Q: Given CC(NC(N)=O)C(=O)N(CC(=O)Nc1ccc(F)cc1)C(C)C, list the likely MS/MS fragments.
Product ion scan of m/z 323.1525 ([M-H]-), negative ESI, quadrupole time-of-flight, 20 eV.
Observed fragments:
110.041 ... 6 [C6H5FN-], 143.119 ... 4 [C7H15N2O-], 169.099 ... 26 [C8H13N2O2-], 209.109 ... 35, 212.103 ... 5 [C9H14N3O3-], 280.147 ... 100 [C14H19FN3O2-]
CCS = 174.8
